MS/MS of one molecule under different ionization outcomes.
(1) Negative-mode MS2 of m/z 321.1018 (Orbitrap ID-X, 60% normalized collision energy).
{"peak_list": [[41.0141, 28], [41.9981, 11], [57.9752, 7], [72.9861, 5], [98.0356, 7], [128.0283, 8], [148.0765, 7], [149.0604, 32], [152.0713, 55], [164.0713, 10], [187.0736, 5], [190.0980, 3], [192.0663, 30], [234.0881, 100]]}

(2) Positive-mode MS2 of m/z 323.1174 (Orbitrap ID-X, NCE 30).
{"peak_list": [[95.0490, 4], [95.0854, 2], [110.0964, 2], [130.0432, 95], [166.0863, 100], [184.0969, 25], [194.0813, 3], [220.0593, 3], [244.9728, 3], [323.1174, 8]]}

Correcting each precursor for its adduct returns 322.1091 from 321.1018 as [M-H]-; 322.1101 from 323.1174 as [M+H]+.
Formula	C14H18N4O3S
Fragments	from the [M-H]- precursor, 192.0663 C10H10NO3-; 152.0713 C8H10NO2-; 149.0604 C9H9O2-; 41.9981 CNO-; 41.0141 CHN2-
Smiles	CCc1nnc(NC(=O)CN2C(=O)C3CCCCC3C2=O)s1
